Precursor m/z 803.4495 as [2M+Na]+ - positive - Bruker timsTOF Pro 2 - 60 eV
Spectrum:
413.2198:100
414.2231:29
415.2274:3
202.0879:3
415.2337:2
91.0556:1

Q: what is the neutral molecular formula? C25H30N2O2
Structure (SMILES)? O=C(NC(c1ccccc1)C1CCCCC1)c1cccc(CN2CCCC2=O)c1
